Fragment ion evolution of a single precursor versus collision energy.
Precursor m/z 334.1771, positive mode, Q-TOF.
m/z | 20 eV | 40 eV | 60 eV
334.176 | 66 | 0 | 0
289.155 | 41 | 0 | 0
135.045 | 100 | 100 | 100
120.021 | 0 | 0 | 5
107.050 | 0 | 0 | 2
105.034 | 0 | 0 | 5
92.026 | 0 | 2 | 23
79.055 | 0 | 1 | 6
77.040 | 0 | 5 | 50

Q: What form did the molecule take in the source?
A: [M+H]+
Q: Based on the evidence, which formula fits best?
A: C17H23N3O4
Q: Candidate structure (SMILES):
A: COc1ccccc1C(=O)N1CCN(C2(C(N)=O)CCOC2)CC1
Q: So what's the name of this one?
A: 3-[4-(2-methoxybenzoyl)piperazin-1-yl]oxolane-3-carboxamide
